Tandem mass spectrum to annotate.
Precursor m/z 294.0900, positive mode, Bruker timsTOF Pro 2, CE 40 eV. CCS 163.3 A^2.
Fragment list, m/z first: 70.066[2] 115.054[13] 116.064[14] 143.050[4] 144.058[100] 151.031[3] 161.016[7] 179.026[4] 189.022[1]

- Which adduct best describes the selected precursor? [M+H]+
- Can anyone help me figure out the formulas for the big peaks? 179.026 C10H8ClO+; 161.016 C10H6Cl+; 151.031 C9H8Cl+; 143.050 C10H7O+; 116.064 C9H8+; 115.054 C9H7+
- m/z 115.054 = C9H7+
- What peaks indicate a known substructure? 70.066 = pyrrolinium (proline/pyrrolidine immonium)
- Which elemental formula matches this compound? C15H16ClNO3
- Annotated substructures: carboxylic acid, amide, benzene ring, pyrrolidine, aryl chloride
- SMILES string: C1(C(=O)N2CCCC2C(=O)O)CC1c1ccccc1Cl
